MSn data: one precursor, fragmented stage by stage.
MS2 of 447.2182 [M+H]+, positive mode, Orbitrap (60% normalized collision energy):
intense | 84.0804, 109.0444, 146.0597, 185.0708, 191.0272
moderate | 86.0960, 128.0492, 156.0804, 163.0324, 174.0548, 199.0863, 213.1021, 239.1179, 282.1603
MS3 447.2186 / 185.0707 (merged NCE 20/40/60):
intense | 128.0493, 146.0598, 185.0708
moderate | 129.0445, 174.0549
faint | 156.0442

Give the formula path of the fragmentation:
C26H28FN4O2+, minus C15H19FN2O gives C11H9N2O+
Question: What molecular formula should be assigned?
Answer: C26H27FN4O2
Question: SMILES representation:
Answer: O=C(c1nccc2ccccc12)N1CCCN(C2CCN(Cc3ccc(F)cc3)C2=O)CC1
Question: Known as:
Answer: 1-[(4-FLUOROPHENYL)METHYL]-3-[4-(ISOQUINOLINE-1-CARBONYL)-1,4-DIAZEPAN-1-YL]PYRROLIDIN-2-ONE
